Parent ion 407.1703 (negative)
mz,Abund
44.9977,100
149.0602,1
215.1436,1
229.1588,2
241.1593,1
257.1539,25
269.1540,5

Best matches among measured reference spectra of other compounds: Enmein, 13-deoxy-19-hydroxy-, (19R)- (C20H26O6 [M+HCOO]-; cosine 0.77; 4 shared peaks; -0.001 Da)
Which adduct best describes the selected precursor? [M+HCOO]-
Top-ranked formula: C20H26O6
Ring/double-bond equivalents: 8
NP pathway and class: Terpenoids; Diterpenoids
Proposed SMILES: C=C1C(=O)C23CC1CC(O)C2C12COC(O)C1C(C)(C)CCC2OC3=O
Substance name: Nodosin
Source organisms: Isodon sculponeatus, Isodon japonicus, Isodon nervosus and 9 more
Instrument: Orbitrap ID-X
Which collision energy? 60% (normalized)
